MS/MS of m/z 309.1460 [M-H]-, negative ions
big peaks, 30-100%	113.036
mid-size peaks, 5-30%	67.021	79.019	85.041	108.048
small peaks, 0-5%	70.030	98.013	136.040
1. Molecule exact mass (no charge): 310.1529
2. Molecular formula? C15H22N2O5
3. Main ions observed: 113.036 C4H5N2O2-, 85.041 C3H5N2O-, 79.019 C5H3O-
4. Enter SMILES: CC(C)CC(CNC(=O)C(C)NC(=O)c1ccco1)C(=O)O
5. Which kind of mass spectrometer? Bruker timsTOF Pro 2
6. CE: 60 eV
7. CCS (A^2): 175.5
